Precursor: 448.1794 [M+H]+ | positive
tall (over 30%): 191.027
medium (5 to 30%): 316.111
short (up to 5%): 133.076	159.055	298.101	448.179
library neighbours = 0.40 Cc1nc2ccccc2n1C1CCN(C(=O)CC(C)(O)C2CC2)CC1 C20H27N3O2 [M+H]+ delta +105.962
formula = C24H25N5O2S
fragments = 191.027 C9H7N2OS+; 159.055 C9H7N2O+
smiles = Cc1ccccc1-c1noc(CC2CCCN(C(=O)c3cc(-c4cccs4)nn3C)C2)n1
instrument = Orbitrap ID-X
collision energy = 30% (normalized)
